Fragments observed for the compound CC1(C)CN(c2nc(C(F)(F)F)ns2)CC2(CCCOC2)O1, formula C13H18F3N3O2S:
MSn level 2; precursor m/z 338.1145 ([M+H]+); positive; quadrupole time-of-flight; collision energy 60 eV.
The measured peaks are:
(77.0395 39%),(79.0549 39%),(97.0655 100%),(107.9720 73%),(149.9938 29%),(161.9939 55%),(179.9845 28%),(182.0001 32%)
Ion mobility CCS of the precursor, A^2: 164.2
